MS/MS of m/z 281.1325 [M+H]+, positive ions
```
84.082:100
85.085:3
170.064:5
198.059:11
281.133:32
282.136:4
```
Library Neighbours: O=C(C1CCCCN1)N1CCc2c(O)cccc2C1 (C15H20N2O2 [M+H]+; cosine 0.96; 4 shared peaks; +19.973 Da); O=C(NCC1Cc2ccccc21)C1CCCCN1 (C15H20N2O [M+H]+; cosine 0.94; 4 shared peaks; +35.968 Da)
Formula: C14H20N2O2S
Fragments: 198.059 C9H12NO2S+; 170.064 C8H12NOS+; 84.082 C5H10N+
Diagnostic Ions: 84.082 = tetrahydropyridinium (piperidine type)
Groups: amide; secondary amine; piperidine; morpholine; thiophene
Smiles: O=C(C1CCCCN1)N1CCOC(c2cccs2)C1
Name: 4-(piperidine-2-carbonyl)-2-(thiophen-2-yl)morpholine
Instrument: Bruker timsTOF Pro 2
Collision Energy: stepped 20/40/60 eV
Ccs: 158.6
